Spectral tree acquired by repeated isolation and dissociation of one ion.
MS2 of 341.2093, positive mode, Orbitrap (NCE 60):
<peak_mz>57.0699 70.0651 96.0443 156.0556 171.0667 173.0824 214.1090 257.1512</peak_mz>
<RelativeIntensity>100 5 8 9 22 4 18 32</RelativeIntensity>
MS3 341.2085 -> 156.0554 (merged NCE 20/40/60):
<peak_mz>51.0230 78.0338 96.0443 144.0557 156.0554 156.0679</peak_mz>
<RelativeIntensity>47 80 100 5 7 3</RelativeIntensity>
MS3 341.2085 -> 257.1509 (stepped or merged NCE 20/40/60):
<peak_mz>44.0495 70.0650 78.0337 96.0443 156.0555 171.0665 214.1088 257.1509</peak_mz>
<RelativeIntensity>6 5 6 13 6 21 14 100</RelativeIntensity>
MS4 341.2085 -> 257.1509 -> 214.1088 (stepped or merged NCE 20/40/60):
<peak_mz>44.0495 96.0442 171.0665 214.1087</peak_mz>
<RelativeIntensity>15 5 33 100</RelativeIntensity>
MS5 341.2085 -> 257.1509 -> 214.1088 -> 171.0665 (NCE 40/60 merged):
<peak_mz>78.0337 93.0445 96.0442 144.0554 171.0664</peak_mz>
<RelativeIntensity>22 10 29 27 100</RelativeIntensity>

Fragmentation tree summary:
C18H25N6O+ -(C9H19N3O)-> C9H6N3+
C18H25N6O+ -(C5H8O)-> C13H17N6+ -(C2H5N)-> C11H12N5+ -(C2H5N)-> C9H7N4+
Adduct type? [M+H]+. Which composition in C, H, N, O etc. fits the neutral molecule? C18H24N6O. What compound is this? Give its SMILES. c1cc(Nc2ccccn2)nnc1N1CCN(C(=O)C(C)(C)C)CC1.
